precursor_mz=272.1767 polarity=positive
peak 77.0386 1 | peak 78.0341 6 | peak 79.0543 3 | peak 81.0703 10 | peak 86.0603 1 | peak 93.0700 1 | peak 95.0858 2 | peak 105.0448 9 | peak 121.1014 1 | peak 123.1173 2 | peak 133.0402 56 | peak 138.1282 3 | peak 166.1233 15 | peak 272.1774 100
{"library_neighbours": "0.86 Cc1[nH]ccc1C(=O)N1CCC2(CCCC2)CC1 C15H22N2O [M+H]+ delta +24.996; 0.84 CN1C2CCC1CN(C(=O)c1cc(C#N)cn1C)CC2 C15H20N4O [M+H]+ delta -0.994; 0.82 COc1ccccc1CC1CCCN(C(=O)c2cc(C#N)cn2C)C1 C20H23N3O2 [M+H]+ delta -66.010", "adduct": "[M+H]+", "formula": "C16H21N3O", "fragments": "166.1233 C10H16NO+; 133.0402 C7H5N2O+; 81.0703 C6H9+", "groups": "amide, nitrile, pyrrolidine", "smiles": "N#Cc1cc(C(=O)N2CCC3(CCCCC3)C2)n(C)c1", "instrument": "Bruker timsTOF Pro 2", "collision_energy": "stepped 20/40/60 eV", "ccs": "172.4"}
